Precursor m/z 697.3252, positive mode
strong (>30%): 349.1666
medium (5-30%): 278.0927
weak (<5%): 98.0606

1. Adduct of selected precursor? [2M+H]+
2. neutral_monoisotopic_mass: 348.1586
3. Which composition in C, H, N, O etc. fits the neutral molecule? C20H20N4O2
4. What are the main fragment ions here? 349.1666 C20H21N4O2+, 278.0927 C16H12N3O2+
5. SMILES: Cc1nc(C(=O)Nc2cccc(C(=O)N3CCCC3)c2C)ccc1C#N
6. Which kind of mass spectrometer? Bruker timsTOF Pro 2
7. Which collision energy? 40 eV
8. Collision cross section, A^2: 264.6
